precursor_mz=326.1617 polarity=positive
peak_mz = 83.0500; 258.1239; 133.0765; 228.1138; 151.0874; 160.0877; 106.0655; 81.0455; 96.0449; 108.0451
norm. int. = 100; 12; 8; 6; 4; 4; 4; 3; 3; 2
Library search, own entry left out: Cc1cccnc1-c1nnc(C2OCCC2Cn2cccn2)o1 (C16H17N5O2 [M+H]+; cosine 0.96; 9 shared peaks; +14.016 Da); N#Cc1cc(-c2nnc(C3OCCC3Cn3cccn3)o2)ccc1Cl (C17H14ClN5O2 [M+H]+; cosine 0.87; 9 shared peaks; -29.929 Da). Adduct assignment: [M+H]+. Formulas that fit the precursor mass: C17H19N5O2 (+1.7 ppm), C9H23N7O4S (+3.7 ppm), C12H20ClN9 (+4.3 ppm), C16H23NO6 (+5.8 ppm), C17H24FNO2S (+10.0 ppm); 31 CHNOPSFCl formulas within 10 ppm. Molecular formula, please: C17H19N5O2. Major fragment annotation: 258.1239 C14H16N3O2+; 133.0765 C8H9N2+; 83.0500 C5H7O+. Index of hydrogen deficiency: 11. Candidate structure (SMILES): CCc1cccnc1-c1nnc(C2OCCC2Cn2cccn2)o1. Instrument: Bruker timsTOF Pro 2. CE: 40 eV. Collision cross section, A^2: 174.2.
